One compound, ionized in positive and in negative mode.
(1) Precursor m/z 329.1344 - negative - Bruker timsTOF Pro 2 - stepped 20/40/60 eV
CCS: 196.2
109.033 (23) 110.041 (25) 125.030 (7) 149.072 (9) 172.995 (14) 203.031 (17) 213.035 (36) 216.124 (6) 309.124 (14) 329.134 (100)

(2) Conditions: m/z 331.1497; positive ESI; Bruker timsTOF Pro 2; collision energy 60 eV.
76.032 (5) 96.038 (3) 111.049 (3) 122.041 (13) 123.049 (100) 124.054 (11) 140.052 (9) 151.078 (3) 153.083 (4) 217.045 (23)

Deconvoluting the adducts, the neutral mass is 330.1417 from 329.1344 as [M-H]-; 330.1424 from 331.1497 as [M+H]+.
- Top-ranked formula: C15H23FN2O3S
- Assigned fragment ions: from the [M-H]- precursor, 309.124 C15H21N2O3S-; 172.995 C6H4FNO2S-; 110.041 C6H5FN-
- Putative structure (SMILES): CNS(=O)(=O)c1ccc(NCC2(C)CCCCC2O)c(F)c1
